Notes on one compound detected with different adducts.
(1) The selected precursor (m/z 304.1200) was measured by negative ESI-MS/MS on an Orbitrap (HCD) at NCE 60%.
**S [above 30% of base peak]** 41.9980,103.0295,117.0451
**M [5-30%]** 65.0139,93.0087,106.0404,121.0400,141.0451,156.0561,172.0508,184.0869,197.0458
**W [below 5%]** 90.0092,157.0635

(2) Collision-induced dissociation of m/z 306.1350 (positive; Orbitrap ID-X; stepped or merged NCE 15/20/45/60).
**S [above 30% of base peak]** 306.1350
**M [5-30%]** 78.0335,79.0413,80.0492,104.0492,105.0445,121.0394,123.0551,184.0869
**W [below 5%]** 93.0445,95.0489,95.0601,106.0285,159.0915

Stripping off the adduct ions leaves 305.1273 from 304.1200 as [M-H]-; 305.1277 from 306.1350 as [M+H]+.
Which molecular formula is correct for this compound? C17H15N5O
Give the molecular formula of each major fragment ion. from the [M-H]- precursor, 197.0458 C10H5N4O-; 184.0869 C11H10N3-; 141.0451 C9H5N2-; 103.0295 C6H3N2-; 41.9980 CNO-
SMILES: Cc1cn(-c2ccccc2)nc1C=NNC(=O)c1ccncc1
